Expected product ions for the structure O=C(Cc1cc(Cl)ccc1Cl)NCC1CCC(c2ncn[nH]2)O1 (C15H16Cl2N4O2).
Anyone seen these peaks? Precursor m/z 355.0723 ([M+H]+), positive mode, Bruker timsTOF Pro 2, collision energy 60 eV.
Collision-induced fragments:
	80.0494 Th / 5 <C5H6N+>
	82.0401 Th / 3 <C3H4N3+>
	92.0495 Th / 9 <C6H6N+>
	95.0609 Th / 3 <C5H7N2+>
	96.0561 Th / 10 <C4H6N3+>
	98.0354 Th / 8 <C3H4N3O+>
	107.0610 Th / 6 <C6H7N2+>
	108.0560 Th / 22 <C5H6N3+>
	109.0641 Th / 3
	122.0719 Th / 5 <C6H8N3+>
	122.9999 Th / 9 <C7H4Cl+>
	124.0878 Th / 5 <C6H10N3+>
	134.0716 Th / 35 <C7H8N3+>
	152.0823 Th / 8 <C7H10N3O+>
	158.9769 Th / 100 <C7H5Cl2+>
CCS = 177.8
